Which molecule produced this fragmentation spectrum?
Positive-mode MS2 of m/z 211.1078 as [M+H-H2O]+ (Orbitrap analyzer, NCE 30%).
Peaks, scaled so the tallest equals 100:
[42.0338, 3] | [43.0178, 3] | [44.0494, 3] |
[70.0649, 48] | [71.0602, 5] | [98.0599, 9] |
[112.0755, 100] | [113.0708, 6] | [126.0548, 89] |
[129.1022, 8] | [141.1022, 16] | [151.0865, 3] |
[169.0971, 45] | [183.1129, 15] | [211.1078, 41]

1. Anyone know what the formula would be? C10H16N2O4
2. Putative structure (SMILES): CC(=O)N1CCN(C(=O)CCC(=O)O)CC1
